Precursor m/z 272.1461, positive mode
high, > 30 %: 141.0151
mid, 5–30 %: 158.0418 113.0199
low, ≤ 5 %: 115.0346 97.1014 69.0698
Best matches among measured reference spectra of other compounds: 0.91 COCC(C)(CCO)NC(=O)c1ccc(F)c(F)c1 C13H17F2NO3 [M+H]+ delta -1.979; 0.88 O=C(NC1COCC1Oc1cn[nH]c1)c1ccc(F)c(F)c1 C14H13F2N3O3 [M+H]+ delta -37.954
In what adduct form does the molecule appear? [M+H]+
So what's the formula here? C14H19F2NO2
Does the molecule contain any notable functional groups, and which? amide; alcohol; benzene ring; aryl fluoride
Structure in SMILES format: CC(C)(C)C(CCO)NC(=O)c1ccc(F)c(F)c1
MS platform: Bruker timsTOF Pro 2
Which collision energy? 40 eV
CCS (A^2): 160.4
